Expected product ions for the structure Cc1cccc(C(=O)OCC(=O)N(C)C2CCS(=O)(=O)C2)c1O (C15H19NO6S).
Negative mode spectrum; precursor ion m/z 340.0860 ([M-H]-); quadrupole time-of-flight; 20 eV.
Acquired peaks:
222.0771 100 C11H12NO4-
340.0854 35 C15H18NO6S-
151.0398 33 C8H7O3-
164.0713 24 C9H10NO2-
163.0398 20 C9H7O3-
135.0448 10 C8H7O2-
147.0448 9 C9H7O2-
191.0346 7 C10H7O4-
165.0553 6 C9H9O3-
204.0330 5 C7H10NO4S-
75.0082 3
